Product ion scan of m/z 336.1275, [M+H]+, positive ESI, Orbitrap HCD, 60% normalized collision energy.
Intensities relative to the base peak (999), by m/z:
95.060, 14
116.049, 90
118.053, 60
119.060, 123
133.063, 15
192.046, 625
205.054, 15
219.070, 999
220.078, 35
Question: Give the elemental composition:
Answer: C18H17N5S
Question: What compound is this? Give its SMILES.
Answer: CCn1c(SCc2ccccc2C#N)nnc1-c1ccc(N)cc1
